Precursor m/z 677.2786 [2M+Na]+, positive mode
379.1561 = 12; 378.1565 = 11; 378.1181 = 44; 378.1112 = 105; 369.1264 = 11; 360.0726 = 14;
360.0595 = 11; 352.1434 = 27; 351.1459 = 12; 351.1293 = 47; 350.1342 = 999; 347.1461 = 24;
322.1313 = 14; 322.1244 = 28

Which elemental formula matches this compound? C15H17N7O2. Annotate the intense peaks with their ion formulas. 350.1342 C15H17N7NaO2+. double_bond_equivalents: 11. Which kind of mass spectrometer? Bruker timsTOF Pro 2. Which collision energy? 20 eV. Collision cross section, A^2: 245.1.
